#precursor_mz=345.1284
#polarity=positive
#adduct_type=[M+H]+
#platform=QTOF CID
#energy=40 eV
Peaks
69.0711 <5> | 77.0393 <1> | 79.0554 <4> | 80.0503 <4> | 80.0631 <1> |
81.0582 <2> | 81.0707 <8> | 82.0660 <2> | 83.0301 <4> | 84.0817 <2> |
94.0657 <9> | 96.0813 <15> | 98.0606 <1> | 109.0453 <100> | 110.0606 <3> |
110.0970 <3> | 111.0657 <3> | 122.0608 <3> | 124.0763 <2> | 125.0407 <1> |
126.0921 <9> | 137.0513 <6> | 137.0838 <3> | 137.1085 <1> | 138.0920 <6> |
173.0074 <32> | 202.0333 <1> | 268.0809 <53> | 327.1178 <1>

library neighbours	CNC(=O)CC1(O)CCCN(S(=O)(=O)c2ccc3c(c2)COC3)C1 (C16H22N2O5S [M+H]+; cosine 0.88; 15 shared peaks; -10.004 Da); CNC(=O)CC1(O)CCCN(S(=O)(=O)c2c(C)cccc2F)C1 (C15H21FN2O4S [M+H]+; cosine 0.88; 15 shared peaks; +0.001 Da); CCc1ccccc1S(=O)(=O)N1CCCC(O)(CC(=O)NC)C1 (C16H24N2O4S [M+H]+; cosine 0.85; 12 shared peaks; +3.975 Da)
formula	C15H21FN2O4S
smiles	c1(F)cccc(S(=O)(=O)N2CCCC(O)(CC(=O)NC)C2)c1C
